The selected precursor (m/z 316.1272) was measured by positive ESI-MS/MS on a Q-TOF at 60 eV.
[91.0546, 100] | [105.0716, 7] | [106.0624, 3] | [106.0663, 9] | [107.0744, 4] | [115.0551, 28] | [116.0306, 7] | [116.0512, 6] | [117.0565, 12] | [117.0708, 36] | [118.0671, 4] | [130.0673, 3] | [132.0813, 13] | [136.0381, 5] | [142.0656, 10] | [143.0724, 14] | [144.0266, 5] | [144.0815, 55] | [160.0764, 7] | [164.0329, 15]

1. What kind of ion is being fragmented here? [M+H]+
2. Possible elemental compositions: C14H16F3N3O2 (+1.5 ppm), C12H21N5OS2 (+3.7 ppm), C20H14FN3 (+8.7 ppm); 44 CHNOPSFCl formulas within 10 ppm
3. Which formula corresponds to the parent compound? C14H16F3N3O2
4. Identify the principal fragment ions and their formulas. 164.0329 C6H5F3NO+; 143.0724 C10H9N+; 91.0546 C7H7+
5. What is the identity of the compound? 2-methyl-6-{[2-oxo-1-(2,2,2-trifluoroethyl)pyrrolidin-3-yl]amino}benzamide
6. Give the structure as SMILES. C1CN(CC(F)(F)F)C(=O)C1Nc1cccc(C)c1C(N)=O
